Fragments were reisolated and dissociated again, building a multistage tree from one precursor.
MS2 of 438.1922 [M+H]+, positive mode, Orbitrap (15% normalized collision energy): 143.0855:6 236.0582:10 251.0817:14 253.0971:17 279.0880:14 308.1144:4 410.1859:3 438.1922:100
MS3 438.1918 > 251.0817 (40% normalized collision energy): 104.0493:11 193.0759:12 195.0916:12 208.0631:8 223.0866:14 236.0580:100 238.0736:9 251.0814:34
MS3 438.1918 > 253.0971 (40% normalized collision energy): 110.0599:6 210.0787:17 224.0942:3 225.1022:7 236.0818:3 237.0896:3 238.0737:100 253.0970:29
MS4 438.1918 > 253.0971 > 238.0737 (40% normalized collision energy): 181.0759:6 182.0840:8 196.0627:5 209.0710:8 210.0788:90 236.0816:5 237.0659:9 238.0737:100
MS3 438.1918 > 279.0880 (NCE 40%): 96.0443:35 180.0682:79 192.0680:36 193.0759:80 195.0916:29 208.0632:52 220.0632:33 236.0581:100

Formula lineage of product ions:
C26H24N5O2+ -(C11H13N)-> C15H11N4O2+
FORMULA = C26H23N5O2
SMILES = COc1ccccc1-n1nnc(C(=O)N2CC=C(c3ccccc3)CC2)c1-c1ccccn1
